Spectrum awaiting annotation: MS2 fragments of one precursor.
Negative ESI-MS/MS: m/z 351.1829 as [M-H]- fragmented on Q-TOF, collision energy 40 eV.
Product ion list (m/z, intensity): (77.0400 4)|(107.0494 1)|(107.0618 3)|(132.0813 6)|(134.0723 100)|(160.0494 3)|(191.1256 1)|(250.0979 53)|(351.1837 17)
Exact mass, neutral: 352.1899. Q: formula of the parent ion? C20H23N4O2-. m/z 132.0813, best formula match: C9H10N-. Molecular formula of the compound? C20H24N4O2. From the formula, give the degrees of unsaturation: 11. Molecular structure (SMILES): O=C(Nc1cnc(C2CC2)nc1)C(c1ccccc1)N1CCC(O)CC1.
